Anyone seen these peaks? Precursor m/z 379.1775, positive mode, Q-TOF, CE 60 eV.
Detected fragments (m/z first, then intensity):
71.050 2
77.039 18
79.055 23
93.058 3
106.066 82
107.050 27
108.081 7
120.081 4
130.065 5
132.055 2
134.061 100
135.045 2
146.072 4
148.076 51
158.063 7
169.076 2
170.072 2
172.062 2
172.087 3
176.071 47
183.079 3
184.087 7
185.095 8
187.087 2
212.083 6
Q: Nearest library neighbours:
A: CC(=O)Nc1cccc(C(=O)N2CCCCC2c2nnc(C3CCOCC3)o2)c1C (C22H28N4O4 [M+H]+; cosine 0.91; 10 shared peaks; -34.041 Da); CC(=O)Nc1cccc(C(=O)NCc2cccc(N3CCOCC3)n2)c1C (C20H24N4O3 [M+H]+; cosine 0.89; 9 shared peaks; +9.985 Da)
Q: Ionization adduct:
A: [M+H]+
Q: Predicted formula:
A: C21H22N4O3
Q: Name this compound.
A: 3-acetamido-2-methyl-N-[2-(oxolan-2-yl)-1H-1,3-benzodiazol-5-yl]benzamide
Q: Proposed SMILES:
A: CC(=O)Nc1cccc(C(=O)Nc2ccc3[nH]c(C4CCCO4)nc3c2)c1C
